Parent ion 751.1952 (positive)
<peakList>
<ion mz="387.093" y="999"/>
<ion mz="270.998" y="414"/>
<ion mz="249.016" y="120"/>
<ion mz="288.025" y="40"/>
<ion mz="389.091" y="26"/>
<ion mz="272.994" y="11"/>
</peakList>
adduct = [2M+Na]+
formula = C16H20N4O2S2
instrument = Bruker timsTOF Pro 2
collision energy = 20/40/60 eV combined
ccs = 268.7
